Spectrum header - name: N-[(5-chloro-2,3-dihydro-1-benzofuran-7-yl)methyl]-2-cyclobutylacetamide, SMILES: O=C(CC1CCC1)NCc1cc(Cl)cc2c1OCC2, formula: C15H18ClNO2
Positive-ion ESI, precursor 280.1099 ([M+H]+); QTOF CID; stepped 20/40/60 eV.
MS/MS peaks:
strong (>30%): 167.027 [C9H8ClO+]
medium (5-30%): 139.032 [C8H8Cl+] 103.055 [C8H7+] 77.039 [C6H5+] 104.063 [C8H8+]
weak (<5%): 280.111 [C15H19ClNO2+] 132.058 97.066 [C6H9O+]
